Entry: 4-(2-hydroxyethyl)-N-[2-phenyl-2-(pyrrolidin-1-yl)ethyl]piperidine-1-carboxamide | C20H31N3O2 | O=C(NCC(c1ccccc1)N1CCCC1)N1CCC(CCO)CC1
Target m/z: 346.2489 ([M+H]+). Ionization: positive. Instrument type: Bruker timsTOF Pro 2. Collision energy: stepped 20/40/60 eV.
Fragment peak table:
idx | mz | abundance | Annotation
1 | 275.1766 | 999 | C16H23N2O2+
2 | 346.2499 | 536 | C20H32N3O2+
3 | 156.1024 | 495 | C8H14NO2+
4 | 217.1341 | 423 | C13H17N2O+
5 | 95.0861 | 328 | C7H11+
6 | 138.0918 | 215 | C8H12NO+
7 | 96.0824 | 134 | C6H10N+
8 | 128.0500 | 106 | C9H6N+
9 | 126.0919 | 69 | C7H12NO+
10 | 130.1231 | 67 | C7H16NO+
11 | 146.0604 | 64 | C9H8NO+
12 | 93.0704 | 58 | C7H9+
13 | 67.0549 | 58 | C5H7+
